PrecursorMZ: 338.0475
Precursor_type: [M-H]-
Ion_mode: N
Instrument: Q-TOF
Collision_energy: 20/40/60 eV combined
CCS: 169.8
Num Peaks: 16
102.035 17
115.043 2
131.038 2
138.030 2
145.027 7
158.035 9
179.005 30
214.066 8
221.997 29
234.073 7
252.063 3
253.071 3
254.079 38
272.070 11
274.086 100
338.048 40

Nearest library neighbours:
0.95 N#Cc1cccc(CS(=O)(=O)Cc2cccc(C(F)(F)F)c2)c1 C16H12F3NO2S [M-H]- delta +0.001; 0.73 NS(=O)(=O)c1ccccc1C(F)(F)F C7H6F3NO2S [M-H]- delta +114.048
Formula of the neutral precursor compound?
C16H12F3NO2S
Major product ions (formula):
221.997 C8H5F3O2S-, 179.005 C8H5NO2S-, 102.035 C7H4N-
Double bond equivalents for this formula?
10
Which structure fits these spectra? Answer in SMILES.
N#Cc1cccc(CS(=O)(=O)Cc2ccc(C(F)(F)F)cc2)c1
